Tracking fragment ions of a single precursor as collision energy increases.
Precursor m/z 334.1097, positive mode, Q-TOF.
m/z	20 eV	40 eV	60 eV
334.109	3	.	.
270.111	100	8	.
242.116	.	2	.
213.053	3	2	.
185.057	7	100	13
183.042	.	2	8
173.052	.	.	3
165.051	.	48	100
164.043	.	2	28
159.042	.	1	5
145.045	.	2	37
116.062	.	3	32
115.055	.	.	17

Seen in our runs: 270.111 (C14H15F3NO+) tops the low-energy scan, 165.051 (C10H7F2+) tops the high-energy scan.
1. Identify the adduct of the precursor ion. [M+H]+
2. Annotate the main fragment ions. 270.111 C14H15F3NO+, 185.057 C10H8F3+, 165.051 C10H7F2+, 164.043 C10H6F2+, 145.045 C10H6F+, 116.062 C9H8+, 115.055 C9H7+
3. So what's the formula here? C15H18F3NO2S
4. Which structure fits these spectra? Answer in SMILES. c1c(C(F)(F)F)cccc1C1(C(=O)NCC(C)S(C)=O)CC1
